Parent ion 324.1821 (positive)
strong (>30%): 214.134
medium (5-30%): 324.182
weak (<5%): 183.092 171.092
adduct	[M+H]+
formula	C18H21N5O
smiles	N#Cc1ccc(N2CCCN(Cc3noc(C4CC4)n3)CC2)cc1
instrument	Bruker timsTOF Pro 2
collision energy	20 eV
ccs	181.3
